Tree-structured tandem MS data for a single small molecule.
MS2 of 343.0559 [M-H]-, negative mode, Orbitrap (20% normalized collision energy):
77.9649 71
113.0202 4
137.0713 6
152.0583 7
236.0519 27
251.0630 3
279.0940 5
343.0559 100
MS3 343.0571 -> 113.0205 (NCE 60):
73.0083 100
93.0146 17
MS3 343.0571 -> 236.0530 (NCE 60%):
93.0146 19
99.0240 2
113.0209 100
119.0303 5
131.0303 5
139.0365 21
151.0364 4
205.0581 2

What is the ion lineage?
C14H13F2N2O4S- -(C8H10N2O4S)-> C6H3F2-
C14H13F2N2O4S- -(C2H5NO2S)-> C12H8F2NO2-
{"formula": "C14H14F2N2O4S", "name": "3,5-DIFLUOROBENZYL 2-ETHYL-5-METHYL-2H-1,2,6-THIADIAZINE-4-CARBOXYLATE 1,1-DIOXIDE", "smiles": "CCN1C=C(C(=O)OCc2cc(F)cc(F)c2)C(C)=NS1(=O)=O"}
